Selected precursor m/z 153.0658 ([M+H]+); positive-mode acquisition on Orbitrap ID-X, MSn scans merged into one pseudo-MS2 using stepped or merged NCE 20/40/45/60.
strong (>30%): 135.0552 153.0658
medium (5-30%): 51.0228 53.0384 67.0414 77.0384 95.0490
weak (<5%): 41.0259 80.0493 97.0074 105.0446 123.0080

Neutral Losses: H2O (water) to 135.0552
Formula: C7H8N2O2
Groups: carboxylic acid, pyrazole
Smiles: O=C(O)c1n[nH]c2c1CCC2
